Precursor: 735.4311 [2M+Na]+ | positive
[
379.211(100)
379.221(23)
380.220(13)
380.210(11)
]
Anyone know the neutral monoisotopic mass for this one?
356.2212
Formula:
C20H28N4O2
Instrument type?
Bruker timsTOF Pro 2
Collision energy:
40 eV
Collision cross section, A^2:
268.9
